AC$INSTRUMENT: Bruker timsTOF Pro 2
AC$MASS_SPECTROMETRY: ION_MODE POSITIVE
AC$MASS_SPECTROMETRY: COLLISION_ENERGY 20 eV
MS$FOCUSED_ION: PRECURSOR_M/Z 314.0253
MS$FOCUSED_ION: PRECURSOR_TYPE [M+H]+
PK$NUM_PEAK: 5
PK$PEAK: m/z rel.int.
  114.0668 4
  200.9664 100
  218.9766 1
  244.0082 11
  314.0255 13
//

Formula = C10H12BrN5O2
Fragments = 244.0082 C8H11BrN3O+, 200.9664 C6H6BrN2O+, 114.0668 C4H8N3O+
Rdbe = 7
Smiles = CCc1n[nH]c(C(=O)N(C)Cc2ncon2)c1Br
